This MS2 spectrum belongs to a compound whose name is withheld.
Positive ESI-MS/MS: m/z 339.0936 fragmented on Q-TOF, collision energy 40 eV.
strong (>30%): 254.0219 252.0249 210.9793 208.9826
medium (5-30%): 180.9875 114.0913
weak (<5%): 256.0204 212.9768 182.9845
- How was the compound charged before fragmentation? [M+H]+
- What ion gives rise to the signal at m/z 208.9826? C10H6ClOS+
- Which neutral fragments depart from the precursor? C4H9NO (morpholine) to 252.0249
- Elemental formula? C16H19ClN2O2S
- DBE: 8
- What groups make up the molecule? amide, tertiary amine, benzene ring, morpholine, thiophene, aryl chloride
- What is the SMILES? Cc1ccc2c(Cl)c(C(=O)NCCN3CCOCC3)sc2c1
